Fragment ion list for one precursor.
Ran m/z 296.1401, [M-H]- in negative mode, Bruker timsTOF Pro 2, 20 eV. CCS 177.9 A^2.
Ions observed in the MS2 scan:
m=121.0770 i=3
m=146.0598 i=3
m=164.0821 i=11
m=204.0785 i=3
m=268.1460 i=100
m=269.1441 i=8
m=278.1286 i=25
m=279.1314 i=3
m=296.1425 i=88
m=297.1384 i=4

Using [M-H]-, the arithmetic 296.1401 + 1.0073 gives 297.1474 Da for M.
Neutral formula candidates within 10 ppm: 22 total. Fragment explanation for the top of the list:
C17H19N3O2 -1.2 ppm, 91%
C8H21FN7O2P -1.6 ppm, 91%
C10H16FN9O +4.0 ppm, 91%
C14H20FN3O3 -5.0 ppm, 91%
C15H24NO3P -6.7 ppm, 89%
Equal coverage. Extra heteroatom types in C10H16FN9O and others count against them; C17H19N3O2 stands (-1.2 ppm, RDBE 10).
Subformula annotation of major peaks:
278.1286 C17H16N3O-, loss of water (H2O)
268.1460 C16H18N3O-, loss of carbon monoxide (CO)
164.0821 C8H10N3O-, loss of C9H8O
Parts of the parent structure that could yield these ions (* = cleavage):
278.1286 *C1Cc2ccccc2C1NC(=O)c1cn(C)nc1C1CC1
268.1460 *Cc1ccccc1C(*)NC(=O)c1cn(C)nc1C1CC1
164.0821 *NC(=O)c1cn(C)nc1C1CC1
Formula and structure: C17H19N3O2; Cn1cc(C(=O)NC2c3ccccc3CC2O)c(C2CC2)n1
